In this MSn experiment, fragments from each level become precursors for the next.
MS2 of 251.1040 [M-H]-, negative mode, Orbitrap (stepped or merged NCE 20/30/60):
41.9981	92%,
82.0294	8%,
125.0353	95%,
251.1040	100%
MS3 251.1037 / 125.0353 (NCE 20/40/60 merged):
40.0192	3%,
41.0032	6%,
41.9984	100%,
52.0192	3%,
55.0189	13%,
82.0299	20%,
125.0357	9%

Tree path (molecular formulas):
C12H15N2O4-, minus C7H10O2 gives C5H5N2O2-
Best-fit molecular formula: C12H16N2O4
Connectivity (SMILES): c1(C(=O)NCC(CC2CC2)C(=O)O)ocnc1C
